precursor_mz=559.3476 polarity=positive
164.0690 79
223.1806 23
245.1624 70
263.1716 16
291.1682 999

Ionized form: [2M+Na]+
Monoisotopic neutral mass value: 268.1787
Neutral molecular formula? C14H24N2O3
Major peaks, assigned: 291.1682 C14H24N2NaO3+, 245.1624 C13H22N2NaO+, 164.0690 C7H11NNaO2+
Predicted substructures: carboxylic acid, amide, tertiary amine, piperidine, pyrrolidine
Can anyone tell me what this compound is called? 2-methyl-1-[2-(4-methylpiperidin-1-yl)-2-oxoethyl]pyrrolidine-2-carboxylic acid
What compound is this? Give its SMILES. CC1CCN(C(=O)CN2CCCC2(C)C(=O)O)CC1
Instrument: Bruker timsTOF Pro 2
Collision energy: 20/40/60 eV combined
CCS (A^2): 238.3
